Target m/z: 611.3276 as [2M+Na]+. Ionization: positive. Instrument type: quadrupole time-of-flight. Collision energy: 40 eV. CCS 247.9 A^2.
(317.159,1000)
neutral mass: 294.1692
formula: C14H22N4O3
precursor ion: C28H44N8NaO6+
fragments: 317.159 C14H22N4NaO3+
